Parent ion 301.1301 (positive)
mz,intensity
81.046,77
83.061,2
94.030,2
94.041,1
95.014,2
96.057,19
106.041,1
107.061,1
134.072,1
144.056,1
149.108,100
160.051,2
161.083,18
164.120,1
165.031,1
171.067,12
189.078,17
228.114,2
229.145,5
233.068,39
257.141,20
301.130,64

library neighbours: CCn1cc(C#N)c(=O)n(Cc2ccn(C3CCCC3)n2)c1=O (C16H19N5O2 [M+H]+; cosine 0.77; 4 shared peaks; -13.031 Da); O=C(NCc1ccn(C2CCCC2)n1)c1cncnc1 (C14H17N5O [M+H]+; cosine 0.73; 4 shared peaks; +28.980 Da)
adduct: [M+H]+
neutral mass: 300.1222
candidate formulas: C15H16N4O3 (+1.9 ppm), C12H20ClF3N2O (+4.0 ppm), C12H22F2O4S (+7.1 ppm), C8H21FN6OS2 (+8.6 ppm), C12H26ClO4P (-9.7 ppm); 36 CHNOPSFCl formulas within 10 ppm
formula: C15H16N4O3
fragments: 233.068 C10H9N4O3+; 149.108 C9H13N2+; 81.046 C4H5N2+
smiles: c1coc(-c2nn(Cc3ccn(C4CCCC4)n3)c(=O)o2)c1
instrument: Bruker timsTOF Pro 2
collision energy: 20/40/60 eV combined
ccs: 169.5
